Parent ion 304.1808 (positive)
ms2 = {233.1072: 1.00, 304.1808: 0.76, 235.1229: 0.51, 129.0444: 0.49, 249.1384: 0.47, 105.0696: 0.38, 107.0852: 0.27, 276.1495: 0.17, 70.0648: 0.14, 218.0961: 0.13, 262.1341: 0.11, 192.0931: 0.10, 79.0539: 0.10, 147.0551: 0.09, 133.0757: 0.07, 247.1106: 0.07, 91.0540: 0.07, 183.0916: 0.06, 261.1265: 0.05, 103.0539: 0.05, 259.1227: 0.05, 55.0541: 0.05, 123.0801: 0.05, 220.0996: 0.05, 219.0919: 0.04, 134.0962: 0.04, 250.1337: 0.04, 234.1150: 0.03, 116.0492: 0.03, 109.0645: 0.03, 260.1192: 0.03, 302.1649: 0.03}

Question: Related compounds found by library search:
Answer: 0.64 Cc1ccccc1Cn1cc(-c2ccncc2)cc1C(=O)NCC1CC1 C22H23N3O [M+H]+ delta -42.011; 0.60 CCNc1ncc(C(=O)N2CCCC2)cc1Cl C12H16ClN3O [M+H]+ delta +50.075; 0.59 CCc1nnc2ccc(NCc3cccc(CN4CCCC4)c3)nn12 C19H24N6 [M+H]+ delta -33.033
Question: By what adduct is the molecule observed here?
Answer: [M+H]+
Question: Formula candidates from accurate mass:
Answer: C20H21N3 (-0.1 ppm), C12H22F5N3 (+0.4 ppm), C7H20F3N9O (-2.5 ppm); 7 CHNOPSFCl formulas within 5 ppm
Question: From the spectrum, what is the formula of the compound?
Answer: C20H21N3
Question: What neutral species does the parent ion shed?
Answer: C4H9N (pyrrolidine) to 233.1072
Question: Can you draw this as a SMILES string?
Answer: Cc1ccc(-c2nnc(N3CCCC3)c3ccccc23)cc1C
Question: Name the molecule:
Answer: 1-(3,4-dimethylphenyl)-4-(1-pyrrolidinyl)phthalazine
Question: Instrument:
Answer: Orbitrap ID-X
Question: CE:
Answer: NCE 60
